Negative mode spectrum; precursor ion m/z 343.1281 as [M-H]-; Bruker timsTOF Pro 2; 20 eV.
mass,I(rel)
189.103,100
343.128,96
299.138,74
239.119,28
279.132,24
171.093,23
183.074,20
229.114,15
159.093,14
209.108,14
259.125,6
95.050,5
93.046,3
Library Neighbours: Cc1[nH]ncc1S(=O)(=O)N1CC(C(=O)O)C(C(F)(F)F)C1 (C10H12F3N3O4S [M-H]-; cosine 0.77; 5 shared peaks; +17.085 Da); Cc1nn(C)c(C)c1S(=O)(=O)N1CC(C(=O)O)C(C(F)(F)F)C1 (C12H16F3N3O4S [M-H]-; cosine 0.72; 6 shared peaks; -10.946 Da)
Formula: C16H19F3N2O3
Fragments: 299.138 C15H18F3N2O-; 279.132 C15H17F2N2O-; 239.119 C15H15N2O-; 189.103 C11H13N2O-; 171.093 C11H11N2-
Smiles: OC(=O)c1cccnc1N1CCC(C(F)(F)F)C2(CCOCC2)C1
Name: 2-[5-(trifluoromethyl)-9-oxa-2-azaspiro[5.5]undecan-2-yl]pyridine-3-carboxylic acid
